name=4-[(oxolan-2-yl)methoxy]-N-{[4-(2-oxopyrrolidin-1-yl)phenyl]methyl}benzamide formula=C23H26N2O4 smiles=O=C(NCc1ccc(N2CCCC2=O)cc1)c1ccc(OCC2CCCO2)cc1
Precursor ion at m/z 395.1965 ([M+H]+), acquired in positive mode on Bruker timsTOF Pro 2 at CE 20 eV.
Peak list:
strong (>30%): 174.0920
medium (5-30%): 395.1961 205.0863 162.0917
